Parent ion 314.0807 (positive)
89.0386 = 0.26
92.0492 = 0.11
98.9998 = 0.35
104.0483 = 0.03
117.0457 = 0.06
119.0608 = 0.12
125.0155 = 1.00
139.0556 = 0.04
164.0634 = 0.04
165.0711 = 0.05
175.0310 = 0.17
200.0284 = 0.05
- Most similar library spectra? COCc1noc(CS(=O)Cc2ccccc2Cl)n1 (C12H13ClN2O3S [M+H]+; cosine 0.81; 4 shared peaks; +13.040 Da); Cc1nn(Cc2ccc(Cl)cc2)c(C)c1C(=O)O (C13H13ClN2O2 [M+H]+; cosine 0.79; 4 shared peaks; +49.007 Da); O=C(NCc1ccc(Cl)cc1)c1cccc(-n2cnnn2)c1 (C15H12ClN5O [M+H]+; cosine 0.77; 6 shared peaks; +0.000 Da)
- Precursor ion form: [M+H]+
- Calculate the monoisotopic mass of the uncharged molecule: 313.0730
- Which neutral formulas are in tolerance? C15H12ClN5O (+1.2 ppm), C15H11F4NO2 (+2.7 ppm), C13H11N7OS (-3.7 ppm), C15H14F3NOS (-4.5 ppm), C17H12FNO4 (-5.2 ppm); 63 CHNOPSFCl formulas within 10 ppm
- Best-fit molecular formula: C15H12ClN5O
- What's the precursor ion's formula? C15H13ClN5O+
- What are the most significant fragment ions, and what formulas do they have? 125.0155 C7H6Cl+, 92.0492 C6H6N+, 89.0386 C7H5+
- Does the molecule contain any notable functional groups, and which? amide; benzene ring; aryl chloride
- Can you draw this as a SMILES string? O=C(NCc1ccccc1Cl)c1cccc(-n2cnnn2)c1
- Instrument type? Bruker timsTOF Pro 2
- CE: 60 eV
- CCS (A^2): 184.2
